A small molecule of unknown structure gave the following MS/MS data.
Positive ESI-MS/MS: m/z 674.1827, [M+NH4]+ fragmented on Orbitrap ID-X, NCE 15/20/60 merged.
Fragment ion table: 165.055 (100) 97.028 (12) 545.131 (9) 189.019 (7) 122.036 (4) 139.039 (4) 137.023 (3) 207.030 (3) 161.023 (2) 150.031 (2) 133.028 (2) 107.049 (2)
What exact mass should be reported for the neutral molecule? 656.1490. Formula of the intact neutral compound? C30H28N2O15. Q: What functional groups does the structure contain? carboxylic acid; ester; phenol; methoxy; benzene ring; pyrimidine. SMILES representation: C(=C)(Oc1cc(C(=O)OCC2OC(n3ccc(=O)[nH]c3=O)C(OC(C)=O)C2OC(=O)c2c(C)cc(O)cc2OC)ccc1O)C(=O)O.
